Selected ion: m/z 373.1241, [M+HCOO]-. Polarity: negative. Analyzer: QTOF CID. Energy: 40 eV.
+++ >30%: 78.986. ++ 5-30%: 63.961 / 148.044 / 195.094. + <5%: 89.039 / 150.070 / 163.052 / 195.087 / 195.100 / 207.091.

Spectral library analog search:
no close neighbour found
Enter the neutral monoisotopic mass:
328.1257
Formulas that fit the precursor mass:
C15H21FN2O3S (+0.6 ppm), C18H17F5 (+2.6 ppm), C18H20N2O2S (+4.1 ppm), C15H21F5S (-7.7 ppm), C20H21ClO2 (+8.8 ppm); 57 CHNOPSFCl formulas within 10 ppm
Formula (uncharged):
C15H21FN2O3S
Annotate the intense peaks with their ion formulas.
195.094 C10H12FN2O-; 148.044 C5H10NO2S-; 78.986 CH3O2S-; 63.961 O2S-
Output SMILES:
Cc1ccc(C(C)NC(=O)N2CCC(S(C)(=O)=O)C2)cc1F
